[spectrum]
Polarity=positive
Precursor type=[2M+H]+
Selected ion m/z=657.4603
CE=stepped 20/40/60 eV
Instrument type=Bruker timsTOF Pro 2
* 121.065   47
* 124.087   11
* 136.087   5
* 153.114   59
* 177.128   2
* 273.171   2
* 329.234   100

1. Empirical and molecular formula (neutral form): C19H28N4O
2. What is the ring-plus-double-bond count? 8
3. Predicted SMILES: CC(NCc1nnc2n1CCCC2)c1ccc(OC(C)(C)C)cc1
